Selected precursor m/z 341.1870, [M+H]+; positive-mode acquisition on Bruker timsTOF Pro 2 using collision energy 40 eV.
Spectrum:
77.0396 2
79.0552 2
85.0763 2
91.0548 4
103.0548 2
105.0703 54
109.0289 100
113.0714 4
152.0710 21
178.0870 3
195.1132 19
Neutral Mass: 340.1787
Precursor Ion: C20H25N2O3+
Fragments: 152.0710 C8H10NO2+; 109.0289 C6H5O2+; 105.0703 C8H9+
Diagnostic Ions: 91.0548 = benzyl/tropylium
Formula: C20H24N2O3
Rdbe: 10
Groups: amide; benzene ring; piperazine; furan
Name: 1-[4-(5-methylfuran-2-carbonyl)piperazin-1-yl]-3-phenylbutan-1-one
Smiles: C(C)(CC(=O)N1CCN(C(=O)c2ccc(C)o2)CC1)c1ccccc1
